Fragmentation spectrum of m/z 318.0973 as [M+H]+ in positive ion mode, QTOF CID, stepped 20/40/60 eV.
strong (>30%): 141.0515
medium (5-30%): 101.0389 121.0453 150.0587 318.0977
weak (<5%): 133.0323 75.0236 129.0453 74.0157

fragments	150.0587 C5H12NO2S+; 141.0515 C8H7F2+; 133.0323 C5H9O2S+; 121.0453 C8H6F+; 101.0389 C8H5+
formula	C14H17F2NO3S
rdbe	6
smiles	Fc1cccc(F)c1C(C)C(=O)NC1CCS(=O)(=O)CC1
name	2-(2,6-difluorophenyl)-N-(1,1-dioxo-1lambda6-thian-4-yl)propanamide
